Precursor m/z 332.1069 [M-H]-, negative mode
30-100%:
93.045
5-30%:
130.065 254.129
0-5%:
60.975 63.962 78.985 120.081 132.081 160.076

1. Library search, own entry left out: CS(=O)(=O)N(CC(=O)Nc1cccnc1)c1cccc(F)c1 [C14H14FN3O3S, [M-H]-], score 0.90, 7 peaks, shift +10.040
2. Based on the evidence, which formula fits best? C16H19N3O3S
3. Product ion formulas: 254.129 C15H16N3O-; 130.065 C9H8N-; 93.045 C5H5N2-; 78.985 CH3O2S-; 63.962 O2S-
4. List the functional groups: amide, aniline nitrogen, sulfonamide, benzene ring, pyridine
5. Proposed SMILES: Cc1ccc(C)c(N(CC(=O)Nc2cccnc2)S(C)(=O)=O)c1
6. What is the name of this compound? 2-[2,5-dimethyl(methylsulfonyl)anilino]-N-(3-pyridinyl)acetamide
7. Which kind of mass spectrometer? Orbitrap ID-X
8. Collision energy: NCE 60
